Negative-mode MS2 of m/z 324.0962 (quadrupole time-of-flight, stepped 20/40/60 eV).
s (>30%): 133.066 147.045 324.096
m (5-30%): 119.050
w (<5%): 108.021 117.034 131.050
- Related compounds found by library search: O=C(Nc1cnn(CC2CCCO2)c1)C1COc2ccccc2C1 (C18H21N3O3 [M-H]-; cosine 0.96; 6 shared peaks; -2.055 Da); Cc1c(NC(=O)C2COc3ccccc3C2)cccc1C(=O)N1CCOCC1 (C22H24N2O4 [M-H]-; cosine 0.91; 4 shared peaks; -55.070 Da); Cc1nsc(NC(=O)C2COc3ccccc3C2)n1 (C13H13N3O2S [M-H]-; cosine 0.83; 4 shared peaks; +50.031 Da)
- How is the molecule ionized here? [M-H]-
- Which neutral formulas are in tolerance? C20H17ClFN (+0.4 ppm), C15H14F3N3O2 (-1.0 ppm), C15H20ClN3OS (+5.9 ppm), C14H19ClF3NO2 (-6.7 ppm), C7H19ClF3N7S (-8.8 ppm); 59 CHNOPSFCl formulas within 10 ppm
- Predicted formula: C15H14F3N3O2
- PRECURSOR_FORMULA: C15H13F3N3O2-
- Peak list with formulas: 147.045 C9H7O2-, 133.066 C9H9O-, 119.050 C8H7O-, 117.034 C8H5O-, 108.021 C4H2N3O-
- Write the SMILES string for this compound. O=C(Nc1cnn(CC(F)(F)F)c1)C1COc2ccccc2C1
